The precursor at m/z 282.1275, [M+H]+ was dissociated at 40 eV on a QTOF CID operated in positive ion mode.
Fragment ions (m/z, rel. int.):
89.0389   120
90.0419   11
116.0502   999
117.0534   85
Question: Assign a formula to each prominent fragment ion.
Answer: 116.0502 C8H6N+; 89.0389 C7H5+
Question: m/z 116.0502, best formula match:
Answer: C8H6N+
Question: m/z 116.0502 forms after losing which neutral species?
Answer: C5H14N2O2S
Question: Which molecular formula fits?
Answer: C13H19N3O2S
Question: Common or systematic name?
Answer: N-(2-aminopentyl)-1-(3-cyanophenyl)methanesulfonamide
Question: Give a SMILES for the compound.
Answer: O=S(=O)(Cc1cccc(C#N)c1)NCC(N)CCC
